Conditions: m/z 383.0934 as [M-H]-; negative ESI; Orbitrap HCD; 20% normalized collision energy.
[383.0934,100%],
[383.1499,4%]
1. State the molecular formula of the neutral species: C17H16N6O3S
